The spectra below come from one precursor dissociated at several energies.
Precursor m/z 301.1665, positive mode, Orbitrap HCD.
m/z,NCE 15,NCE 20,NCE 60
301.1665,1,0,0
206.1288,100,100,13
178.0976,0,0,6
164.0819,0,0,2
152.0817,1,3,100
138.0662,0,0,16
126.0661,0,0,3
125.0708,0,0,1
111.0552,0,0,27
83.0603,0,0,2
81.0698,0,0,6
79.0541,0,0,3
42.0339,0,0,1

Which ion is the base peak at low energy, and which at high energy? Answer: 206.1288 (C11H16N3O+) and 152.0817 (C7H10N3O+), respectively.
adduct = [M+H]+
formula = C16H20N4O2
smiles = Cn1ccnc(N2CCCC(COc3ccncc3)C2)c1=O
